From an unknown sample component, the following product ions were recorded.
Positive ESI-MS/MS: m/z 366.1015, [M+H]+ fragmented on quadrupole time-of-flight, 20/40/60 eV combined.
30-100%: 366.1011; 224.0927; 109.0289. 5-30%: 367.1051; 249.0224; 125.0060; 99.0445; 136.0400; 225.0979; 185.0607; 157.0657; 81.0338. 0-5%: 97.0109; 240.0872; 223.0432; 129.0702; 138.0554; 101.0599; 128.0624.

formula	C17H19NO6S
smiles	O=C(NCC1COCCO1)c1occc1CS(=O)(=O)c1ccccc1
